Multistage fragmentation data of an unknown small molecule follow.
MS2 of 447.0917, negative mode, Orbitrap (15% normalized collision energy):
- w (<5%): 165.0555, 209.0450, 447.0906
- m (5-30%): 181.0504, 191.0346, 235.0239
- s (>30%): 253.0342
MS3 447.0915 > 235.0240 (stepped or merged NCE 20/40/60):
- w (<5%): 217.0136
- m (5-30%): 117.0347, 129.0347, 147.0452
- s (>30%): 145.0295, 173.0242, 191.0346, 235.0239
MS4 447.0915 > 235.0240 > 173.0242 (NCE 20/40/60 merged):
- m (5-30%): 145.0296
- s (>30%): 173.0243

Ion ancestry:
C21H19O11- -(C10H12O5)-> C11H7O6- -(CH2O3)-> C10H5O3-
1. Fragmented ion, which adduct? [M-H]-
2. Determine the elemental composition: C21H20O11
3. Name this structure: Cimicifugic acid B
4. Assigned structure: COc1ccc(C=CC(=O)OC(C(=O)O)C(O)(Cc2ccc(O)c(O)c2)C(=O)O)cc1O
